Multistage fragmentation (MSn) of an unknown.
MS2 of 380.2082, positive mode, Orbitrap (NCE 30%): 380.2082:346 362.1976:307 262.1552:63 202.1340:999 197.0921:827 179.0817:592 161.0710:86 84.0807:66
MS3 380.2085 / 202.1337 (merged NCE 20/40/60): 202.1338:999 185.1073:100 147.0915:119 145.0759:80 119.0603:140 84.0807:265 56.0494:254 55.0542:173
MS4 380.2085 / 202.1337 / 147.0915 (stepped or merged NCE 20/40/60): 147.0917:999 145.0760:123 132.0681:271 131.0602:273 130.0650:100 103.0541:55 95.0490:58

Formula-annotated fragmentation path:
C21H26N5O2+, minus C9H10N2O2 gives C12H16N3+, minus C3H5N gives C9H11N2+
{"adduct": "[M+H]+", "formula": "C21H25N5O2", "smiles": "CC1Cc2c(C(=O)N3CCC(c4c[nH]c5ncccc45)CC3)n[nH]c2C(C)O1"}
